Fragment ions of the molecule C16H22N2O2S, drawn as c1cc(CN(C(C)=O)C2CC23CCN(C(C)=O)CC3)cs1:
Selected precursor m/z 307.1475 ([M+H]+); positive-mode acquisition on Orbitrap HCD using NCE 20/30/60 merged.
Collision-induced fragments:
> 30 %: 97.0106 [C5H5S+] | 5–30 %: 126.0370 [C6H8NS+],150.0913 [C9H12NO+],152.1069 [C9H14NO+],167.1179 [C9H15N2O+],265.1369 [C14H21N2OS+],307.1476 [C16H23N2O2S+] | ≤ 5 %: 53.0387 [C4H5+],93.0697 [C7H9+],108.0807 [C7H10N+],110.0963 [C7H12N+],168.0477 [C8H10NOS+],209.1286 [C11H17N2O2+]
